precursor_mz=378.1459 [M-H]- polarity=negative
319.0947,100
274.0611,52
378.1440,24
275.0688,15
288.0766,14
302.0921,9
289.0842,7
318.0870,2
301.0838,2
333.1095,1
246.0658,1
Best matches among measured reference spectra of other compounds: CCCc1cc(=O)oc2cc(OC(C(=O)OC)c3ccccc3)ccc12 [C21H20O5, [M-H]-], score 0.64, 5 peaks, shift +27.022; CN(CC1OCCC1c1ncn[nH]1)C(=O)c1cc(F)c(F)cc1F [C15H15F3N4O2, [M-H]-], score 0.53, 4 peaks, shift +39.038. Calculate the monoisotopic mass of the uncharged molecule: 379.1532. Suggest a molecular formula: C21H21N3O4. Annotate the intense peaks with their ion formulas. 302.0921 C18H12N3O2-, 288.0766 C17H10N3O2-, 274.0611 C16H8N3O2-. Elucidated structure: C#Cc1cccc(Nc2ncnc3cc(OCCOC)c(OCCO)cc23)c1. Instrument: Orbitrap ID-X. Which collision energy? NCE 30%.
